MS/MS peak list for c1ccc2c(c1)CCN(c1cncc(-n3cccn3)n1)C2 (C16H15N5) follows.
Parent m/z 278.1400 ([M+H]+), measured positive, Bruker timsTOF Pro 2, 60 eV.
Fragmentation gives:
MZ | 79.031 | 91.055 | 93.046 | 103.055 | 105.071 | 106.041 | 115.055 | 118.041 | 120.057 | 127.055 | 128.061 | 129.069 | 130.066 | 132.082 | 174.078
intensity | 0.18 | 0.24 | 1.00 | 0.15 | 0.41 | 0.14 | 0.92 | 0.19 | 0.25 | 0.17 | 0.49 | 0.26 | 0.37 | 0.59 | 0.30
annotation | C4H3N2+ | C7H7+ | - | C8H7+ | C8H9+ | C5H4N3+ | C9H7+ | C6H4N3+ | C6H6N3+ | - | - | - | C9H8N+ | C9H10N+ | C8H8N5+
